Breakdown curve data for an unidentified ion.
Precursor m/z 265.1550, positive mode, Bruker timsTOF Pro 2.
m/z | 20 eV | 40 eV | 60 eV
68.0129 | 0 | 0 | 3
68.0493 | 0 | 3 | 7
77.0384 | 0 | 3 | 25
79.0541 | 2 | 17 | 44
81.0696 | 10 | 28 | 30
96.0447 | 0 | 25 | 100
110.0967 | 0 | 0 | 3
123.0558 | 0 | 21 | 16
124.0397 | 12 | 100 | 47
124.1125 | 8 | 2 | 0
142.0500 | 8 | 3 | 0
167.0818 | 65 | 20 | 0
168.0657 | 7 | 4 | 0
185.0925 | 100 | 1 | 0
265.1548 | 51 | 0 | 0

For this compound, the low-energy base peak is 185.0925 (C8H13N2O3+) and the high-energy base peak is 96.0447 (C5H6NO+).
ADDUCT: [M+H]+
FRAGMENTS: 185.0925 C8H13N2O3+, 167.0818 C8H11N2O2+, 124.0397 C6H6NO2+, 123.0558 C6H7N2O+, 96.0447 C5H6NO+, 81.0696 C6H9+, 79.0541 C6H7+, 77.0384 C6H5+
FORMULA: C14H20N2O3
SMILES: O1CCN(C(=O)c2coc(CC)n2)CC12CCCC2
